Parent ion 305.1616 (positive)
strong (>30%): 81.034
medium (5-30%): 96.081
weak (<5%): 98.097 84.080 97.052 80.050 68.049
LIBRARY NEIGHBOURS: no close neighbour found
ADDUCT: [M+H]+
CANDIDATE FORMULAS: C15H20N4O3 (+2.6 ppm), C13H25N2O4P (-2.9 ppm), C15H23ClF2N2 (+8.4 ppm); 20 CHNOPSFCl formulas within 10 ppm
FORMULA: C15H20N4O3
FRAGMENTS: 96.081 C6H10N+; 81.034 C5H5O+
SMILES: Cc1noc(CN2CCCCC(NCc3ccco3)C2=O)n1
NAME: 3-{[(furan-2-yl)methyl]amino}-1-[(3-methyl-1,2,4-oxadiazol-5-yl)methyl]azepan-2-one
INSTRUMENT: Bruker timsTOF Pro 2
COLLISION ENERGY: 60 eV
CCS: 172.7
